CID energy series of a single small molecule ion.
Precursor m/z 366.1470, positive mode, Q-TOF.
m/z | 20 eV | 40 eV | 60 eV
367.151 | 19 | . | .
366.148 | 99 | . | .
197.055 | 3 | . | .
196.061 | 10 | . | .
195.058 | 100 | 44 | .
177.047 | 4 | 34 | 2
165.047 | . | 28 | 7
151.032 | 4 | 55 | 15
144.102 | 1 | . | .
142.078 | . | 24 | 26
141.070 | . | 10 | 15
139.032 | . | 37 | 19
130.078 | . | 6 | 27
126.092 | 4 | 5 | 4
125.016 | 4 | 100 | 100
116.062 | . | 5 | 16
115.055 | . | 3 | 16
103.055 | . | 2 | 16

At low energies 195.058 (C11H12ClO+) dominates the spectrum; 125.016 (C7H6Cl+) does so at high energies.
Q: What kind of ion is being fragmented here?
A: [M+H]+
Q: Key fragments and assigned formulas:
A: 195.058 C11H12ClO+, 177.047 C11H10Cl+, 165.047 C10H10Cl+, 151.032 C9H8Cl+, 142.078 C11H10+, 141.070 C11H9+, 139.032 C8H8Cl+, 130.078 C10H10+
Q: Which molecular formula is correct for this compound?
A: C19H24ClNO4
Q: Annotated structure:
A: O=C(O)C1CCC(NC(=O)C2(c3ccccc3Cl)CCOCC2)CC1
